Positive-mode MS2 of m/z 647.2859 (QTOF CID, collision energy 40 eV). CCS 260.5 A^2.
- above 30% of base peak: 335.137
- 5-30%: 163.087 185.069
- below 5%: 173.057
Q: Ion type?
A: [2M+Na]+
Q: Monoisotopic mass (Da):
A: 312.1474
Q: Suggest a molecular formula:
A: C18H20N2O3
Q: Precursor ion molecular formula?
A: C36H40N4NaO6+
Q: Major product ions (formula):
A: 335.137 C18H20N2NaO3+; 185.069 C9H10N2NaO+; 163.087 C9H11N2O+
Q: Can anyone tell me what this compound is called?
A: N-{4-[(2-hydroxyethyl)carbamoyl]phenyl}-2,5-dimethylbenzamide
Q: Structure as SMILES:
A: c1cc(C(=O)NCCO)ccc1NC(=O)c1cc(C)ccc1C
